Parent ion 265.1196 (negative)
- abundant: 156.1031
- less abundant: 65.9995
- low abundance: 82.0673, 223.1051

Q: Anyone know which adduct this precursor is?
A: [M-H]-
Q: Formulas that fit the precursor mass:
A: C13H18N2O4 (+0.8 ppm), C14H14N6 (-4.2 ppm), C11H15FN6O (-8.5 ppm); 16 CHNOPSFCl formulas within 10 ppm
Q: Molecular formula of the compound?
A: C13H18N2O4
Q: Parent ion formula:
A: C13H17N2O4-
Q: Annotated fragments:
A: 156.1031 C8H14NO2-; 65.9995 C3NO-
Q: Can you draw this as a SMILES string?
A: Cc1ocnc1C(=O)N1CCCC(CCC(=O)O)C1
Q: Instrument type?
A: Bruker timsTOF Pro 2
Q: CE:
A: 40 eV
Q: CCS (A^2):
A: 161.8
